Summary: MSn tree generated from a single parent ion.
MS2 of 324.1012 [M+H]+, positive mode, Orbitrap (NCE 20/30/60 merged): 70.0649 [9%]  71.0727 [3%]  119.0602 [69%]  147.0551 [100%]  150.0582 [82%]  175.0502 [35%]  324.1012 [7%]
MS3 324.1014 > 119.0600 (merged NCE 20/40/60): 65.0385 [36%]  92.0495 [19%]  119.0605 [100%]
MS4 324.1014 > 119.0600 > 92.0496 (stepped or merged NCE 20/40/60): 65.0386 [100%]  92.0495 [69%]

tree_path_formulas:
C14H18N3O4S+ -(C7H11NO4S)-> C7H7N2+ -(CHN)-> C6H6N+
Proposed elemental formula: C14H17N3O4S. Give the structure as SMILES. CS(=O)(=O)C1CCN(C(=O)Cn2c(=O)[nH]c3ccccc32)C1.
